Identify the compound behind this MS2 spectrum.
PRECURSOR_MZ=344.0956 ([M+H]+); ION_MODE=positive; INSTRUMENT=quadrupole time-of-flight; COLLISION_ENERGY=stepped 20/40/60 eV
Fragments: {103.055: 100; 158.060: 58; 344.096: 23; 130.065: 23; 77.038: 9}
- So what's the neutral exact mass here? 343.0878
- Which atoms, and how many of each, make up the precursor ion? C18H18NO4S+
- Dominant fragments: 158.060 C10H8NO+, 130.065 C9H8N+, 103.055 C8H7+, 77.038 C6H5+
- m/z 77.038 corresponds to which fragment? C6H5+
- Lost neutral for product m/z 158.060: C8H10O3S
- Motif-indicating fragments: 77.038 = phenyl
- Formula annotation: C18H17NO4S
- How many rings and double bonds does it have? 11
- Substructures: benzene ring
- Assigned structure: O=S(=O)(CCOc1ccccc1)Cc1coc(-c2ccccc2)n1
